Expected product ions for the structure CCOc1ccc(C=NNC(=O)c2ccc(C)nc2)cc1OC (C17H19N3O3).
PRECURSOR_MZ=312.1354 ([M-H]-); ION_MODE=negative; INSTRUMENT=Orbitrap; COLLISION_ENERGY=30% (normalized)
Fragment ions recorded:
minor | 268.0719 [C14H10N3O3-] 255.0905 135.0558 [C7H7N2O-]
intermediate | 312.1354 [C17H18N3O3-] 133.0164
dominant | 283.0963 [C15H13N3O3-] 148.0399 [C8H6NO2-]
